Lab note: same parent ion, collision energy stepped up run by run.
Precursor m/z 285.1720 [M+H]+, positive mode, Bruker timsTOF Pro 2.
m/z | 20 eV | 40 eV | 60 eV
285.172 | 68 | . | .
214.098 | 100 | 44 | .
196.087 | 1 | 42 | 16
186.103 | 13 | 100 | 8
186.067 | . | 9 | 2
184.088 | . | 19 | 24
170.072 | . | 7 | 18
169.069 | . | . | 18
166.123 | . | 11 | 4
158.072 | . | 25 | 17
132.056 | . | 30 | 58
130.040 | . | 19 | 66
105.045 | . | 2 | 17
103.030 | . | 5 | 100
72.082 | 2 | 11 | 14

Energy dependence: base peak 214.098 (C12H12N3O+) at low CE -> 103.030 (C6H3N2+) at high CE.
Top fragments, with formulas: 214.098 C12H12N3O+, 196.087 C12H10N3+, 186.103 C11H12N3+, 184.088 C11H10N3+, 170.072 C10H8N3+, 166.123 C10H16NO+, 158.072 C9H8N3+, 132.056 C7H6N3+
Assigned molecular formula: C16H20N4O
Compound: 5-[4-(pyrrolidine-1-carbonyl)piperidin-1-yl]pyridine-2-carbonitrile
What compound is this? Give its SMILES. N#Cc1ccc(N2CCC(C(=O)N3CCCC3)CC2)cn1
